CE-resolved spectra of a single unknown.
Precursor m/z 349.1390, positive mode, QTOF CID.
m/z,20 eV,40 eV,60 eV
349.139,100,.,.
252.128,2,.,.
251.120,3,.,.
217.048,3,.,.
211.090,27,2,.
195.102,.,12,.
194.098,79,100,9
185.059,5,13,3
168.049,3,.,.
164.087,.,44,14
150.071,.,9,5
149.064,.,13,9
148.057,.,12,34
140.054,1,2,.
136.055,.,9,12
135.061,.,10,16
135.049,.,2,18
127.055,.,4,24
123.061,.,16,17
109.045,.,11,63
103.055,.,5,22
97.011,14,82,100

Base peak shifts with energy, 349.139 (C18H22FN2O2S+) first, then 97.011 (C5H5S+) at the top of the ramp.
Which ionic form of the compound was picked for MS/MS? [M+H]+
Main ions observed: 211.090 C10H15N2OS+; 194.098 C11H13FNO+; 185.059 C12H9O2+; 164.087 C10H11FN+; 148.057 C9H7FN+; 136.055 C8H7FN+; 135.061 C9H8F+; 127.055 C10H7+
Molecular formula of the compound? C18H21FN2O2S
SMILES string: CN(Cc1ccsc1)C(=O)CN1CCOC(c2ccc(F)cc2)C1
